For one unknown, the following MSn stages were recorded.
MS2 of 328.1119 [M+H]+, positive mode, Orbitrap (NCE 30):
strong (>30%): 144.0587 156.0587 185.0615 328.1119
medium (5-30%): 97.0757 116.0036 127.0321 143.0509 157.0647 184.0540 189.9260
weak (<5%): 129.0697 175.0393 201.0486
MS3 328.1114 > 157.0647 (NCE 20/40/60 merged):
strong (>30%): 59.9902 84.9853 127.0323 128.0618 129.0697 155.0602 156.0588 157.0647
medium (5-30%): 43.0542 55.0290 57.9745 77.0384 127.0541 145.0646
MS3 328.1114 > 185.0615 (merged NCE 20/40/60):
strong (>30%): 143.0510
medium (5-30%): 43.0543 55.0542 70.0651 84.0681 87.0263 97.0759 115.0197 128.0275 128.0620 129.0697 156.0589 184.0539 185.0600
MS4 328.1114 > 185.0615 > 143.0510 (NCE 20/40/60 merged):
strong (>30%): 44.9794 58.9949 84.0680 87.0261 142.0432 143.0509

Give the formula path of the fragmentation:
C17H18N3O2S+ -(C6H9N3OS)-> C11H9O+
C17H18N3O2S+ -(C10H7O)-> C7H11N3OS+ -(C2H2O)-> C5H9N3S+
{"formula": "C17H17N3O2S", "smiles": "CC(C)c1nnc(NC(=O)COc2ccc3ccccc3c2)s1"}
